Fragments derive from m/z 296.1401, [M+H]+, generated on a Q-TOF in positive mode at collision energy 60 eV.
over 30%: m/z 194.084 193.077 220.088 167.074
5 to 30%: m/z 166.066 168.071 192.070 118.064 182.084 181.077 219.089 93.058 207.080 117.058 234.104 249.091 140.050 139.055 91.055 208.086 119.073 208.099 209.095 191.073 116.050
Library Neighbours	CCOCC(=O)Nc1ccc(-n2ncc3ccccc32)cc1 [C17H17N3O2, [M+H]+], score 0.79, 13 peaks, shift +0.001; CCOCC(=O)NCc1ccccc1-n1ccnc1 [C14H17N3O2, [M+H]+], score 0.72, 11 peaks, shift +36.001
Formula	C17H17N3O2
Precursor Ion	C17H18N3O2+
Fragments	220.088 C14H10N3+; 194.084 C13H10N2+; 193.077 C13H9N2+
Rdbe	11
Groups	amide; methoxy; benzene ring; pyrazole
Smiles	COC(C)C(=O)Nc1ccc(-n2ncc3ccccc32)cc1
Name	N-[4-(1H-indazol-1-yl)phenyl]-2-methoxypropanamide
